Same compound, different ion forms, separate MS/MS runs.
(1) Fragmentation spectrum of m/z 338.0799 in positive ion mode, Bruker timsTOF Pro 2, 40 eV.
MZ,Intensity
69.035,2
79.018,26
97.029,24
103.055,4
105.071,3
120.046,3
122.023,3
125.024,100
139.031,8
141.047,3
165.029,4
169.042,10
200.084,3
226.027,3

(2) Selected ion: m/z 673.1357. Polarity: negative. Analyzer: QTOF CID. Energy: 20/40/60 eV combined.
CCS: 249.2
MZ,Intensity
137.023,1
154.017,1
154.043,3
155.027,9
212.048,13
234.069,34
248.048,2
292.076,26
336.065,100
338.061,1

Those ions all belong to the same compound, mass 337.0726 from 338.0799 as [M+H]+; 337.0715 from 673.1357 as [2M-H]-.
What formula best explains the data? C16H16ClNO5. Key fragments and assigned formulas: from the [2M-H]- precursor, 336.065 C16H15ClNO5-, 234.069 C13H13ClNO-, 212.048 C10H11ClNO2-, 155.027 C8H8ClO-, 154.043 C8H9ClN-. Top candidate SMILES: C(=O)(COc1cc(C)c(Cl)c(C)c1)NCc1ccc(C(=O)O)o1.
